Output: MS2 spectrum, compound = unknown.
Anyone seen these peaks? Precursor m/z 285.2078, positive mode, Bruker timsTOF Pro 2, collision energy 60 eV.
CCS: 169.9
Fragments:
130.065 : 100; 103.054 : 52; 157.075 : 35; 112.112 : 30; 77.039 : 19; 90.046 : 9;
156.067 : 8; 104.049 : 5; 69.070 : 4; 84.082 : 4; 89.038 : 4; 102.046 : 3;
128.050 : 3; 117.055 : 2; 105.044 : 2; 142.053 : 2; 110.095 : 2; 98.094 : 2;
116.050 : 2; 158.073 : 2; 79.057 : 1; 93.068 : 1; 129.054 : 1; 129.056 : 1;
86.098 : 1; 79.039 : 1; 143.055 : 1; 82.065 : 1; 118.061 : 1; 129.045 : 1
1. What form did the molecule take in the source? [M+H]+
2. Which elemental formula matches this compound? C17H24N4
3. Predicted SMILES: c1cn(-c2ccc(CNCCN3CCCCC3)cc2)cn1
